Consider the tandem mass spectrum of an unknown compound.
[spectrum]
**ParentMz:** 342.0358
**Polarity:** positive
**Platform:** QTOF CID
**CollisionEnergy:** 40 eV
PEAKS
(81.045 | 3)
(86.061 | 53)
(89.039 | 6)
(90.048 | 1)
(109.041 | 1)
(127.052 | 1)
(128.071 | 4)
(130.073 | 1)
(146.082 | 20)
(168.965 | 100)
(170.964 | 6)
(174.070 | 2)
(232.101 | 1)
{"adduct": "[M+H]+", "formula": "C14H16BrNO4", "groups": "ester; amide; alcohol; methoxy; benzene ring; pyrrolidine; aryl bromide", "smiles": "COC(=O)C1CC(O)CN1C(=O)Cc1cccc(Br)c1"}
